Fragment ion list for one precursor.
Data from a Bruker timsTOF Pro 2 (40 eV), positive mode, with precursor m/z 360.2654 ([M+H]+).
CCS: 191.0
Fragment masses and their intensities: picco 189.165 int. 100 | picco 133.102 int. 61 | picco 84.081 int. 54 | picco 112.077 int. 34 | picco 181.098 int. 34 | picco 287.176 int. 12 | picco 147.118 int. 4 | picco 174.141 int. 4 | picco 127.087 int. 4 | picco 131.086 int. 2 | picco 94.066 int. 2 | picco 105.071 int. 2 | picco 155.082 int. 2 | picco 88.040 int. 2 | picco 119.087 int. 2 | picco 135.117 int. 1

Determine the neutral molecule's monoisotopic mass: 359.2573. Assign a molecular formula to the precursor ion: C21H34N3O2+. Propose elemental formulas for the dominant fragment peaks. 189.165 C14H21+, 181.098 C9H13N2O2+, 133.102 C10H13+, 112.077 C6H10NO+, 84.081 C5H10N+. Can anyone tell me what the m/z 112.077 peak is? C6H10NO+. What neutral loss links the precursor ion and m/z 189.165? C7H13N3O2. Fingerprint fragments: 84.081 = tetrahydropyridinium (piperidine type). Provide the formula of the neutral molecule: C21H33N3O2. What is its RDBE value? 7. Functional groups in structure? amide; urea; benzene ring; piperidine. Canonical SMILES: Cc1cc(C(C)(C)C)cc(C)c1CCNC(=O)C1CCN(C(N)=O)CC1.
